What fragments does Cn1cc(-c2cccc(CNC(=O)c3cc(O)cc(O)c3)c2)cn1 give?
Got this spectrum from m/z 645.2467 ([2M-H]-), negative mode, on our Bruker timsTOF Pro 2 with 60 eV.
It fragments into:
pico 109.029 intens. 26
pico 280.108 intens. 30
pico 322.120 intens. 100
